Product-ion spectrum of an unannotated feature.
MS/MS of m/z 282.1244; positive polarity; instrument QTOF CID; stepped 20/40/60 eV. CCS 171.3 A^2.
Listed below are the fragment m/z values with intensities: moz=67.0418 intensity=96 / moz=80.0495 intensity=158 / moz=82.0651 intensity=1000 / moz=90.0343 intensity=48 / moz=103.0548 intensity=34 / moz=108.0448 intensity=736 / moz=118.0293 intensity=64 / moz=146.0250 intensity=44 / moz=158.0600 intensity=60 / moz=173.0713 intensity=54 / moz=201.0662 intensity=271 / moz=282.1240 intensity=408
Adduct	[M+H]+
Formula	C16H15N3O2
Smiles	Cc1cnc(-c2cccc(NC(=O)c3cccn3C)c2)o1
Name	1-methyl-N-[3-(5-methyl-1,3-oxazol-2-yl)phenyl]-1H-pyrrole-2-carboxamide
